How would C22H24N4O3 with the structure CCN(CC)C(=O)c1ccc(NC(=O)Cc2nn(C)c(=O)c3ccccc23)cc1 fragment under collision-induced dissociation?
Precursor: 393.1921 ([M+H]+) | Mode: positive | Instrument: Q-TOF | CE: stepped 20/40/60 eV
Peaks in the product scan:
320.1033 100 C18H14N3O3+
120.0448 72 C7H6NO+
146.0242 40 C8H4NO2+
173.0715 21 C10H9N2O+
393.1921 14 C22H25N4O3+
92.0494 11 C6H6N+
193.1340 7 C11H17N2O+
146.0604 5 C9H8NO+
155.0611 5 C10H7N2+
90.0339 4 C6H4N+
118.0291 4 C7H4NO+
219.1132 3 C12H15N2O2+
121.0287 3
145.0524 2
CCS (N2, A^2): 185.1
